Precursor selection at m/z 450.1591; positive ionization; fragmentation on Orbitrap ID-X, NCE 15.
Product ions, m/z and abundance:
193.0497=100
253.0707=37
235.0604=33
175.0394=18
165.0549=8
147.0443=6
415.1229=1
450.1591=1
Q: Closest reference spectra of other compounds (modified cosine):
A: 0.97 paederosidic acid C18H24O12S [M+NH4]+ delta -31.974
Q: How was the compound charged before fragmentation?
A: [M+NH4]+
Q: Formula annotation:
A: C18H24O12
Q: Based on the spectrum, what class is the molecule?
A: Lipids and lipid-like molecules > Prenol lipids > Terpene glycosides
Q: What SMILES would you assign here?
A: CC(=O)OCC1=CC(O)C2C(C(=O)O)=COC(OC3OC(CO)C(O)C(O)C3O)C12
Q: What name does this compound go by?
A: Asperulosidic acid
Q: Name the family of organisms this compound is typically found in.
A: Rubiaceae
